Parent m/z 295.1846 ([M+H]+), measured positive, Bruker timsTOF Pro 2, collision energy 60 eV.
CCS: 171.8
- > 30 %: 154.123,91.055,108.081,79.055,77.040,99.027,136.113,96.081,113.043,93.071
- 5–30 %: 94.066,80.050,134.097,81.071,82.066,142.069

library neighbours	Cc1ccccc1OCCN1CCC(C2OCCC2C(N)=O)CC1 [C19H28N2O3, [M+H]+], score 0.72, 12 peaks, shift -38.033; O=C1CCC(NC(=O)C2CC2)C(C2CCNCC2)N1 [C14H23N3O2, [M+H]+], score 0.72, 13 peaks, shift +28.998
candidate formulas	C16H26N2OS (+2.5 ppm), C9H23FN8S (+7.8 ppm), C13H30N2OS2 (-8.9 ppm); 16 CHNOPSFCl formulas within 10 ppm
formula	C16H26N2OS
fragments	154.123 C9H16NO+; 136.113 C9H14N+; 108.081 C7H10N+; 96.081 C6H10N+; 93.071 C7H9+; 91.055 C7H7+; 79.055 C6H7+; 77.040 C6H5+
smiles	CC(C)(C)c1csc(CN2CCC(O)CC23CCC3)n1
name	5-[(4-tert-butyl-1,3-thiazol-2-yl)methyl]-5-azaspiro[3.5]nonan-8-ol
